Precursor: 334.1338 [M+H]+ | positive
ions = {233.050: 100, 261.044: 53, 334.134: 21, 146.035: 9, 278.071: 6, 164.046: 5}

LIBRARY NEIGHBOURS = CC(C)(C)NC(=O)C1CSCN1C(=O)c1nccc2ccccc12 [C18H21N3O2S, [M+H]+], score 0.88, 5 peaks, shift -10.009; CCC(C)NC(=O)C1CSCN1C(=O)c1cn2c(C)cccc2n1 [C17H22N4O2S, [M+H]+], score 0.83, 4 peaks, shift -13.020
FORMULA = C15H19N5O2S
FRAGMENTS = 278.071 C11H12N5O2S+; 261.044 C11H9N4O2S+; 233.050 C10H9N4OS+; 146.035 C7H4N3O+
SMILES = CC(C)(C)NC(=O)C1CSCN1C(=O)c1cn2cccnc2n1
INSTRUMENT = Bruker timsTOF Pro 2
COLLISION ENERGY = 20 eV
CCS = 177.1
